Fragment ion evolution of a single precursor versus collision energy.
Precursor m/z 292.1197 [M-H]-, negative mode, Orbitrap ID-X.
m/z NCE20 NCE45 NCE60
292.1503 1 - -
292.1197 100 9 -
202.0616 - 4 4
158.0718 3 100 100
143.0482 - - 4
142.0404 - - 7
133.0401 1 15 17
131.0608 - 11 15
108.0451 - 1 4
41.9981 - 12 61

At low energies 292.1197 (C16H14N5O-) dominates the spectrum; 158.0718 (C9H8N3-) does so at high energies.
{"fragments": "158.0718 C9H8N3-; 133.0401 C7H5N2O-; 41.9981 CNO-", "formula": "C16H15N5O", "smiles": "Cc1cc(NC(=O)c2cncc(-c3cnn(C)c3)c2)ccn1"}
